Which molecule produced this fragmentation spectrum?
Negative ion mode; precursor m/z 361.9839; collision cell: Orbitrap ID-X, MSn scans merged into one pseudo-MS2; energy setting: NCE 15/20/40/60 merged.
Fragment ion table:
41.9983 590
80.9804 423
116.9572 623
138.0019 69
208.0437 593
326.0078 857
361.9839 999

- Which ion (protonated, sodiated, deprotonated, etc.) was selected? [M+Cl]-
- Suggest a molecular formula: C14H14ClNO2S2
- Proposed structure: O=C(NCC1(O)CCCc2sccc21)c1ccc(Cl)s1
